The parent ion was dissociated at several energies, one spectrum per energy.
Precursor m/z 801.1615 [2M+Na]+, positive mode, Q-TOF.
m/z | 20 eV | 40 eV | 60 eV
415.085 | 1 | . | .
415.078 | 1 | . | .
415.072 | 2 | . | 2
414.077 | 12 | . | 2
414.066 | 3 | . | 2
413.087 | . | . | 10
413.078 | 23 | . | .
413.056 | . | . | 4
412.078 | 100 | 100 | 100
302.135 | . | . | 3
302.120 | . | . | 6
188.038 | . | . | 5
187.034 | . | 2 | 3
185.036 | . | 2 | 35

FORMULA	C18H19N3O3S2
SMILES	COCc1nc(N2CCS(=O)(=O)CC2)c2c(-c3ccccc3)csc2n1
